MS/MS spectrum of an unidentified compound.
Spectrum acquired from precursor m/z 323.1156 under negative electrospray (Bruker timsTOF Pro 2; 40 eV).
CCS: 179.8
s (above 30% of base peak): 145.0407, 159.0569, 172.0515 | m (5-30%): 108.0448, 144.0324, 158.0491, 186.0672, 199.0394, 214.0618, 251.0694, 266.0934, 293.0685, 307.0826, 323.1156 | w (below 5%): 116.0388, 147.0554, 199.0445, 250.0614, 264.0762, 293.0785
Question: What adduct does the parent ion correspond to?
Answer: [M-H]-
Question: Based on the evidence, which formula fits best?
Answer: C17H16N4O3
Question: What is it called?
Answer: N,1-dimethyl-2-oxo-N-[(4-oxo-3,4-dihydroquinazolin-2-yl)methyl]-1,2-dihydropyridine-4-carboxamide
Question: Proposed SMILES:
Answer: c1cccc2nc(CN(C)C(=O)c3ccn(C)c(=O)c3)[nH]c(=O)c12
